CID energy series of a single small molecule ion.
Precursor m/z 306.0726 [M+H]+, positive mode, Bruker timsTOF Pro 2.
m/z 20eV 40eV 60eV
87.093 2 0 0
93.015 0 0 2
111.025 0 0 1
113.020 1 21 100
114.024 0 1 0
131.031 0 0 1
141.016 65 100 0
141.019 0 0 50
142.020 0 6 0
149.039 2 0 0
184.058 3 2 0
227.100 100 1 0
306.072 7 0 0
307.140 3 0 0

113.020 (C6H3F2+) becomes the base peak at high energy, while 227.100 (C11H13F2N2O+) holds that role at low energy.
Neutral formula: C11H13F2N3O3S. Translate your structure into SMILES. N1(S(N)(=O)=O)CCN(C(=O)c2ccc(F)c(F)c2)CC1. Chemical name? 4-(3,4-difluorobenzoyl)piperazine-1-sulfonamide.
